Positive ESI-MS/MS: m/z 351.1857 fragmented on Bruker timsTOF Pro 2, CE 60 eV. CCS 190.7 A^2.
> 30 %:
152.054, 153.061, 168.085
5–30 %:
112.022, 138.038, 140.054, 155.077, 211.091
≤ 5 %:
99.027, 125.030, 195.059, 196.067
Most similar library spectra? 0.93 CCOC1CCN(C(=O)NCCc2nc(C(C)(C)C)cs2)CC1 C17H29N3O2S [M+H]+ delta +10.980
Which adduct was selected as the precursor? [M+H]+
What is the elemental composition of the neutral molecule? C17H26N4O2S
Annotate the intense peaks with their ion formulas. 211.091 C10H15N2OS+, 168.085 C9H14NS+, 155.077 C8H13NS+, 153.061 C8H11NS+, 152.054 C8H10NS+
Any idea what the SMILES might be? CC(C)(C)c1csc(CCNC(=O)N2CC(=O)N(CC3CC3)C2)n1
